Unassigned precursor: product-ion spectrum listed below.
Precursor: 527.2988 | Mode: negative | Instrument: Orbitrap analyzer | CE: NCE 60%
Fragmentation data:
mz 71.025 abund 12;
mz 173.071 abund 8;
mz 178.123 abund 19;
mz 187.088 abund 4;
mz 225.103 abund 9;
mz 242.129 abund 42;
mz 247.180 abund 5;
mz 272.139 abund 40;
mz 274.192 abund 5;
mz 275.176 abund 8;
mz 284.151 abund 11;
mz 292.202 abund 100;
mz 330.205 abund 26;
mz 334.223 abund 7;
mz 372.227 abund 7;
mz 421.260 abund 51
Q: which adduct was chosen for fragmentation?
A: [M+HCOO]-
Q: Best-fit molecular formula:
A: C26H38N6O3
Q: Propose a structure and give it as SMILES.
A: NC(=O)C(Cc1ccccc1)NC(=O)C(CCCN=C(N)N)NC(=O)C12CC3CC(CC(C3)C1)C2
